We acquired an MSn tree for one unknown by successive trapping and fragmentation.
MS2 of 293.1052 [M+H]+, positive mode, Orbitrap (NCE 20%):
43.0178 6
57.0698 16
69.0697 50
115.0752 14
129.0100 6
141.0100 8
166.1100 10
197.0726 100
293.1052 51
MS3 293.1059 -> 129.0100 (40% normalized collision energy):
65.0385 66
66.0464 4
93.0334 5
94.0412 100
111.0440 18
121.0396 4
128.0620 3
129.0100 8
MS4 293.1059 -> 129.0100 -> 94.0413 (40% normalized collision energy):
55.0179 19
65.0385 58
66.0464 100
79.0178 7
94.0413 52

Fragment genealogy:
C15H18ClN2O2+ -(C9H12N2O)-> C6H6ClO+ -(Cl)-> C6H6O+
1. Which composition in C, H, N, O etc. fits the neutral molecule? C15H17ClN2O2
2. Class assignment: Benzenoids / Phenol ethers
3. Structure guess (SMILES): CC(C)(C)C(=O)C(Oc1ccc(Cl)cc1)n1ccnc1
4. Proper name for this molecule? Climbazole
